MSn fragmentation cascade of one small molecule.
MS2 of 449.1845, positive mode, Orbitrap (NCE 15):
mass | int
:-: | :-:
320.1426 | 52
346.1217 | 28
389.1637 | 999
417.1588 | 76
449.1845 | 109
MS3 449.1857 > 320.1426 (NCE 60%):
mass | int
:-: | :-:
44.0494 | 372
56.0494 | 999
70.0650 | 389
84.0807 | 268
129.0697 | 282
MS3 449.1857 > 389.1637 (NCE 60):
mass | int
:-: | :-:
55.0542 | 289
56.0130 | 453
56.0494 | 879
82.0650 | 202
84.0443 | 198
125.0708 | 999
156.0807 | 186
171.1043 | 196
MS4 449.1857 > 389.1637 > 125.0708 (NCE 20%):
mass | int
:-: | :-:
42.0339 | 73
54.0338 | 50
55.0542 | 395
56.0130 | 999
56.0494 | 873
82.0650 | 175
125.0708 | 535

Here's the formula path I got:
C21H29N4O5S+ -(C5H7NO3)-> C16H22N3O2S+
C21H29N4O5S+ -(C2H4O2)-> C19H25N4O3S+ -(C13H16N2O2S)-> C6H9N2O+
Adduct: [M+H]+
Formula: C21H28N4O5S
Smiles: COC(=O)C(C)NC(=O)N1CCCN(C2=NS(=O)(=O)C(c3ccc(C)cc3)=C2C)CC1
Name: METHYL N-({4-[4-METHYL-5-(4-METHYLPHENYL)-1,1-DIOXIDO-3-ISOTHIAZOLYL]-1,4-DIAZEPAN-1-YL}CARBONYL)ALANINATE
